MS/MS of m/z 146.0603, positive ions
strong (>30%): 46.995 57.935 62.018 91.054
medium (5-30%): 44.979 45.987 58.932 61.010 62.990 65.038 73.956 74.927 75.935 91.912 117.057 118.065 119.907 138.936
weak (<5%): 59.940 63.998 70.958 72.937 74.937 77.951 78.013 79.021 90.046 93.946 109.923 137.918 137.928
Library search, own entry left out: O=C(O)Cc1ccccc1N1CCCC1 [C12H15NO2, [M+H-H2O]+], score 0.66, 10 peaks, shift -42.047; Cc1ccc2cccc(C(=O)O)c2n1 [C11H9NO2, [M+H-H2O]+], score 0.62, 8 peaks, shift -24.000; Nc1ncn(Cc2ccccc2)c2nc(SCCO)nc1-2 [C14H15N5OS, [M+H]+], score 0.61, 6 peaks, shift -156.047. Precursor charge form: [M+H]+. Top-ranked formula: C9H7NO. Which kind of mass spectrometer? Orbitrap ID-X. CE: NCE 60.
